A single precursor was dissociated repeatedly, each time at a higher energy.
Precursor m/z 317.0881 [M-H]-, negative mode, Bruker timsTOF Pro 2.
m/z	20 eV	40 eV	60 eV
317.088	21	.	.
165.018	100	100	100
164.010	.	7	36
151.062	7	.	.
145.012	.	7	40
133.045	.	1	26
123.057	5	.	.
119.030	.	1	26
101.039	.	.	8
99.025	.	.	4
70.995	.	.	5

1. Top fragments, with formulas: 165.018 C9H6FS-, 164.010 C9H5FS-, 145.012 C9H5S-
2. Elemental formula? C15H15FN4OS
3. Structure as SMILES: Cc1c(C(=O)NCCCn2ccnn2)sc2cccc(F)c12
